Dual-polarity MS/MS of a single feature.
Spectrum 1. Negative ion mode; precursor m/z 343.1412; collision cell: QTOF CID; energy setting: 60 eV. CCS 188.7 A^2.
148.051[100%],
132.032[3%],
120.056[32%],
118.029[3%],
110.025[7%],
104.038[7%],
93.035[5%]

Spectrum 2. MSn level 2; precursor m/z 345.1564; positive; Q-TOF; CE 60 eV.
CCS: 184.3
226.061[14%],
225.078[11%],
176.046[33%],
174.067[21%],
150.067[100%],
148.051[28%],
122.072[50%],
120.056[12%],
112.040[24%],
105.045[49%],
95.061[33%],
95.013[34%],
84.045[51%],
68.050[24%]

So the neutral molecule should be 344.1485 from 343.1412 as [M-H]-, 344.1491 from 345.1564 as [M+H]+.
Deduce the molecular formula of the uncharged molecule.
C17H20N4O4
Annotate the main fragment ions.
from the [M+H]+ precursor, 150.067 C7H8N3O+; 122.072 C6H8N3+; 105.045 C6H5N2+; 95.013 C5H3O2+; 84.045 C4H6NO+
Which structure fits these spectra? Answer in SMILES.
C(C(=O)Nc1cc(-c2ccco2)nn1C(C)C)C1CC(=O)NC(=O)C1
